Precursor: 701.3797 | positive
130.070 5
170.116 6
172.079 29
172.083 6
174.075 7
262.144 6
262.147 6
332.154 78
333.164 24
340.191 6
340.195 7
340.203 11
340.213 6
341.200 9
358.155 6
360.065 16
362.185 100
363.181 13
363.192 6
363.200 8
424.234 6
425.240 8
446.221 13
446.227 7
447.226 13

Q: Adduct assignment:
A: [2M+Na]+
Q: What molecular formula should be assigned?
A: C20H25N3O2
Q: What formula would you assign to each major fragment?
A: 362.185 C20H25N3NaO2+
Q: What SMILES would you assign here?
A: Cc1nnc(-c2cccc(C(=O)N(CC3CC3)C3CCCCC3)c2)o1
Q: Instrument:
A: Bruker timsTOF Pro 2
Q: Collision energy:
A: 40 eV
Q: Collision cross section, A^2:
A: 271.4
